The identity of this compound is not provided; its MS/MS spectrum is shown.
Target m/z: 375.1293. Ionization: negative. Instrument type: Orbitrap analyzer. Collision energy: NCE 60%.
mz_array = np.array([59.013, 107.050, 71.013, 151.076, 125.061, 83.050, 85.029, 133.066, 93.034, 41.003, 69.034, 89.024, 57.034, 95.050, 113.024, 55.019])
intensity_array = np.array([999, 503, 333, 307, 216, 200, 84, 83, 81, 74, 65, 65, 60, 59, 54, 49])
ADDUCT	[M-H]-
FORMULA	C16H24O10
NP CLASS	Terpenoids > Monoterpenoids
NAME	Mussaenosidic acid
SMILES	C1(OC2OC(CO)C(O)C(O)C2O)OC=C(C(=O)O)C2CCC(C)(O)C12
REPORTED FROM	Cistanche tubulosa, Cistanche phelypaea, Utricularia australis and others
